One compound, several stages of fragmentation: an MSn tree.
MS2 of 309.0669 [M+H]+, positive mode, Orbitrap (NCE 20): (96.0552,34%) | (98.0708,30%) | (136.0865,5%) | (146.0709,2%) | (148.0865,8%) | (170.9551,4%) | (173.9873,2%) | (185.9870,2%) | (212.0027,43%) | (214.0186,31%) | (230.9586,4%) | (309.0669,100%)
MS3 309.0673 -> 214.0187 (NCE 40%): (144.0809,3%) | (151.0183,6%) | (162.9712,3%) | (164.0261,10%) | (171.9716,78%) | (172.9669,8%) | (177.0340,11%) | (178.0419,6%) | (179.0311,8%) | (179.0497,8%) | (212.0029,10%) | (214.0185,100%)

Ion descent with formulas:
C14H15Cl2N4+ -(C4H5N3)-> C10H10Cl2N+
- Identify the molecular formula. C14H14Cl2N4
- In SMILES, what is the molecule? Clc1ccc(N2CCC(Nc3cnccn3)C2)cc1Cl
